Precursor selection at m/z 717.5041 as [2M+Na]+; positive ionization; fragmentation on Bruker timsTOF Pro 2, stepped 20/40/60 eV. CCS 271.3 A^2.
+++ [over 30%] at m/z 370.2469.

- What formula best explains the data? C20H33N3O2
- The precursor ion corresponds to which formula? C40H66N6NaO4+
